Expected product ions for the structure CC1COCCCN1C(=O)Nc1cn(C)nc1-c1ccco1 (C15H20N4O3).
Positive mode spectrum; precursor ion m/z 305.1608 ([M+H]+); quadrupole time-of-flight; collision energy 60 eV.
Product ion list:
# dominant (30-100%)
88.0758 / 93.0451 / 121.0402 / 134.0717 / 135.0554
# intermediate (5-30%)
94.0288 / 107.0611 / 116.1077
CCS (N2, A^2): 168.2
